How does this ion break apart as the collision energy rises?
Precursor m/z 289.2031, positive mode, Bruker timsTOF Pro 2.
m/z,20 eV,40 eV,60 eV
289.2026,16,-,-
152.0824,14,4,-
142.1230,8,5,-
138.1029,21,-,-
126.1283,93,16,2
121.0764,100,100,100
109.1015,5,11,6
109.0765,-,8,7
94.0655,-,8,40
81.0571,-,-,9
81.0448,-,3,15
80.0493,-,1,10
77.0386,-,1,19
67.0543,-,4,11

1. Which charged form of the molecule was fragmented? [M+H]+
2. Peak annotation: 152.0824 C7H10N3O+; 138.1029 C7H12N3+; 126.1283 C8H16N+; 121.0764 C7H9N2+; 109.1015 C8H13+; 94.0655 C6H8N+; 81.0448 C4H5N2+; 80.0493 C5H6N+
3. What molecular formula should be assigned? C16H24N4O
4. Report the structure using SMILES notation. O=C(NC1CCCc2cn[nH]c21)NC1CC12CCCCC2
